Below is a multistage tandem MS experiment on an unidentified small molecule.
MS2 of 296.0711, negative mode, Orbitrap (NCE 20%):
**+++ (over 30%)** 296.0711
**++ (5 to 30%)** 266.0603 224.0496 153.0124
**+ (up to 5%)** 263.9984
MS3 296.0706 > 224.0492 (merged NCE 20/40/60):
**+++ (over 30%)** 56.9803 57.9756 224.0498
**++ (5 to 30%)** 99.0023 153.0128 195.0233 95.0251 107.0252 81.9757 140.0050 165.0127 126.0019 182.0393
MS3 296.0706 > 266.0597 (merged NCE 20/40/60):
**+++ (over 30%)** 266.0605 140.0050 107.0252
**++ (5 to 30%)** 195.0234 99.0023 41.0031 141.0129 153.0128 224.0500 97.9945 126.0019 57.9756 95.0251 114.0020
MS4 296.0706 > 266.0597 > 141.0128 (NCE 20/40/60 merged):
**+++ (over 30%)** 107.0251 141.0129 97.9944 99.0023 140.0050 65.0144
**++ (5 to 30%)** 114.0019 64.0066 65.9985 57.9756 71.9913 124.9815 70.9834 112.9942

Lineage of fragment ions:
C12H14N3O4S- -(C3H4O2)-> C9H10N3O2S-
C12H14N3O4S- -(CH2O)-> C11H12N3O3S- -(C6H7NO2)-> C5H5N2OS-
Which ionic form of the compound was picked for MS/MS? [M-H]-
Proposed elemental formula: C12H15N3O4S
In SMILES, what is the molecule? CC(=O)N1CC(C(=O)Nc2ncc(C3(O)COC3)s2)C1
